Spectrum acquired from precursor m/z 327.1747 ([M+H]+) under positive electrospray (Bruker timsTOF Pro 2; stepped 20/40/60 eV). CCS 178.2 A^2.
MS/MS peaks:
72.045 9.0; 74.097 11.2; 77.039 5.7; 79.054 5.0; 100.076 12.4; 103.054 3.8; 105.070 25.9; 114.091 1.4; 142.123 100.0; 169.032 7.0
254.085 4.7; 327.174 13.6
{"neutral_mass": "326.1664", "precursor_ion": "C16H27N2O3S+", "fragments": "254.085 C12H16NO3S+, 169.032 C8H9O2S+, 142.123 C8H16NO+, 105.070 C8H9+, 100.076 C5H10NO+, 77.039 C6H5+, 74.097 C4H12N+, 72.045 C3H6NO+", "neutral_losses": "C4H11N (diethylamine) to 254.085", "diagnostic_ions": "77.039 = phenyl", "formula": "C16H26N2O3S", "rdbe": "5", "groups": "amide, sulfonamide, benzene ring", "smiles": "CCN(CC)C(=O)CCCNS(=O)(=O)c1ccc(C)cc1C"}
